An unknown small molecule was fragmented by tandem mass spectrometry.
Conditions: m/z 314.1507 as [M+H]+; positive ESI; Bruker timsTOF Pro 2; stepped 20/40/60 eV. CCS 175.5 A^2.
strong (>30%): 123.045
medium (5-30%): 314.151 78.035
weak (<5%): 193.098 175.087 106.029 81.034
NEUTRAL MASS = 313.1426
PRECURSOR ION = C17H20N3O3+
FRAGMENTS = 175.087 C10H11N2O+, 123.045 C7H7O2+, 106.029 C6H4NO+, 81.034 C5H5O+, 78.035 C5H4N+
FORMULA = C17H19N3O3
RDBE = 10
GROUPS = amide; pyridine; pyrrolidine; furan
SMILES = Cc1cc(C(=O)NC2CCN(C(=O)c3ccccn3)C2)c(C)o1
